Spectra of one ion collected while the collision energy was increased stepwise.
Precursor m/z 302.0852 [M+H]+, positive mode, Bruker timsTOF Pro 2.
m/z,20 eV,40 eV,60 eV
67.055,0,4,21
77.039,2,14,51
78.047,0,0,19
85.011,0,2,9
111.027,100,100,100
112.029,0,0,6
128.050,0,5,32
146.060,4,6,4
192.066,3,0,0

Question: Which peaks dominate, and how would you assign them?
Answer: 128.050 C9H6N+, 111.027 C6H7S+, 78.047 C6H6+, 77.039 C6H5+
Question: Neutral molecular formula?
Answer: C16H15NO3S
Question: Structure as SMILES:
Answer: O=C1CC(C(=O)OCCc2cccs2)c2ccccc2N1
